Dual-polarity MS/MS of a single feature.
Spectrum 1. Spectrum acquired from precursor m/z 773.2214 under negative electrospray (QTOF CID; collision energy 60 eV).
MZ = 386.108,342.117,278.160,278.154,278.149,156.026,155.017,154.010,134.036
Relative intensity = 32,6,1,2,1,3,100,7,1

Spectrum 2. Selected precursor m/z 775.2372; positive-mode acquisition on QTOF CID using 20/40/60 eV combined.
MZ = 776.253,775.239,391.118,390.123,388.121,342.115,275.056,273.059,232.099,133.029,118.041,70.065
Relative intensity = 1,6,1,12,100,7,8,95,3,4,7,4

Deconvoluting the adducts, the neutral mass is 387.1143 from 773.2214 as [2M-H]-; 387.1150 from 775.2372 as [2M+H]+.
- Elemental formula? C20H21NO5S
- Interpreted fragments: from the [2M-H]- precursor, 342.117 C19H20NO3S-, 155.017 C7H7O2S-, 154.010 C7H6O2S-
- In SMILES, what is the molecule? Cc1ccc(S(=O)(=O)Cc2ccc(C(=O)N3CCCC3C(=O)O)cc2)cc1
